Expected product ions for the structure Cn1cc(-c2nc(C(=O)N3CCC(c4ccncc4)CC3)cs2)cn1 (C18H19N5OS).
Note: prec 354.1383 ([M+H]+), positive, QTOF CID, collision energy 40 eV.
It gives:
**>30%** 192.0238
**5-30%** 120.0569 164.0284 210.0341
